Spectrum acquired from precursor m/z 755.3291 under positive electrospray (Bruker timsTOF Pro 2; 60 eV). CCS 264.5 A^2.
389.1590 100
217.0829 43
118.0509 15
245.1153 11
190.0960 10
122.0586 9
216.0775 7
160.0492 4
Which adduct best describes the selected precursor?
[2M+Na]+
Molecular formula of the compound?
C20H22N4O3
Precursor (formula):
C40H44N8NaO6+
Canonical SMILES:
C1(c2nccn2C)OCCC1NC(=O)C(C)Oc1cnc2ccccc2c1
Library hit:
(2S)-N-[(2RS,3RS)-2-(1-methyl-1H-imidazol-2-yl)oxolan-3-yl]-2-(quinolin-3-yloxy)propanamide
